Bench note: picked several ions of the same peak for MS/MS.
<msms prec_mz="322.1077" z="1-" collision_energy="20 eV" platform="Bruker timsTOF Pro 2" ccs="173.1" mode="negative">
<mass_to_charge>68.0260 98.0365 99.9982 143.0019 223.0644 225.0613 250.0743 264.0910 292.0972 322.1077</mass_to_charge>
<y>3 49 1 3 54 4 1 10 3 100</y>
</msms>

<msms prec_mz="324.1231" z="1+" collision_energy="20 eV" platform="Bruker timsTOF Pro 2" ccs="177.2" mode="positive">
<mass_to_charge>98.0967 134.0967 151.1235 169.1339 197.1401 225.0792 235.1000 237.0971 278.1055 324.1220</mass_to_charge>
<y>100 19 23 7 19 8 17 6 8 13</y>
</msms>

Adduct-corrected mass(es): 323.1150 from 322.1077 as [M-H]-, 323.1158 from 324.1231 as [M+H]+.
Formula	C14H18ClN5O2
Fragments	from the [M+H]+ precursor, 225.0792 C11H14ClN2O+, 197.1401 C9H17N4O+, 151.1235 C9H15N2+, 98.0967 C6H12N+
Smiles	O=C(NC1CCCCC1n1cc(CO)nn1)c1cc(Cl)c[nH]1
